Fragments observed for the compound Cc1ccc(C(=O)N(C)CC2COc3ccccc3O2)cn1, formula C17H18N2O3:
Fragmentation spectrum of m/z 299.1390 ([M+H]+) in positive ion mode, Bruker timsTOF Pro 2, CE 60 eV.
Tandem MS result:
> 65.039|75
> 67.054|33
> 77.039|42
> 78.034|58
> 91.055|34
> 92.050|633
> 93.058|999
> 94.065|468
> 117.058|29
> 120.045|130
> 121.028|20
> 121.076|69
> 122.061|659
> 131.061|29
> 149.072|179
> 161.072|21
> 191.118|36
Collision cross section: 161.7
